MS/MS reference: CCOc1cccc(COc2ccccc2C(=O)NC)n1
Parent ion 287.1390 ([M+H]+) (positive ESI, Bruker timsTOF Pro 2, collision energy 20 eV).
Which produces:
[80.050:5] C5H6N+; [93.070:2] C7H9+;
[108.045:3] C6H6NO+; [136.076:72] C8H10NO+;
[167.119:4]; [202.087:4] C12H12NO2+;
[228.066:31] C13H10NO3+; [230.119:12] C14H16NO2+;
[256.097:100] C15H14NO3+; [259.109:3] C14H15N2O3+;
[269.130:2] C16H17N2O2+; [287.140:24] C16H19N2O3+
